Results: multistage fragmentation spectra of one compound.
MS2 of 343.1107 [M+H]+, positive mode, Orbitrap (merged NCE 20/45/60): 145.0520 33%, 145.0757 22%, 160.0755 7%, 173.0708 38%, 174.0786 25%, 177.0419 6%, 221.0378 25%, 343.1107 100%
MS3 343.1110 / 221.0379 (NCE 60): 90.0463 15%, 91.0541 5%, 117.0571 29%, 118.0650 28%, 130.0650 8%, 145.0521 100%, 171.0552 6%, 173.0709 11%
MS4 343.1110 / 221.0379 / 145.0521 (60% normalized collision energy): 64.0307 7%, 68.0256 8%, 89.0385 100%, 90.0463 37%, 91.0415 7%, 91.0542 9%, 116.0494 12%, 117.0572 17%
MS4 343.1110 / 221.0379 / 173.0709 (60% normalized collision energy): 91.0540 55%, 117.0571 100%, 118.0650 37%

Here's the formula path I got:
C18H19N2O3S+, minus C8H10O gives C10H9N2O2S+, minus CH2NOS gives C9H7NO+
C18H19N2O3S+, minus C8H10O gives C10H9N2O2S+, minus OS gives C10H9N2O+
1. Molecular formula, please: C18H18N2O3S
2. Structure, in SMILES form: O=S(=O)(Cc1cccc(C)c1)NCc1ccc(-c2ccco2)nc1
